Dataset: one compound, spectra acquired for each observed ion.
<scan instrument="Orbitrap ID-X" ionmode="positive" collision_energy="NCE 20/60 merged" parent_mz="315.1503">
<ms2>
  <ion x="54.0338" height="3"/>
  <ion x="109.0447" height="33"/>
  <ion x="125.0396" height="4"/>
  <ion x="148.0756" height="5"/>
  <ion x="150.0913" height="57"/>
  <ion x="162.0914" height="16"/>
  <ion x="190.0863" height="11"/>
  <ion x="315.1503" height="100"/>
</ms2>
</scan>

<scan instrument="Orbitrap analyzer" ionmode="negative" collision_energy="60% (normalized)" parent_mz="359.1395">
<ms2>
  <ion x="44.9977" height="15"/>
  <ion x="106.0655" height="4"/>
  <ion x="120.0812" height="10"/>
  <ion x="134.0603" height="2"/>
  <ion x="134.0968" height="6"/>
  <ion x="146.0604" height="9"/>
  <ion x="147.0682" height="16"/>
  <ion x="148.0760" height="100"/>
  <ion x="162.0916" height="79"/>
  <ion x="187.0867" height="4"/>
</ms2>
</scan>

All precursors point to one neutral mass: 314.1430 from 315.1503 as [M+H]+, 314.1413 from 359.1395 as [M+HCOO]-.
formula: C18H19FN2O2
fragments: from the [M+HCOO]- precursor, 162.0916 C10H12NO-, 148.0760 C9H10NO-, 147.0682 C9H9NO-, 146.0604 C9H8NO-, 120.0812 C8H10N-
smiles: O=C(COc1ccnc2c1CCCC2)NCc1ccccc1F
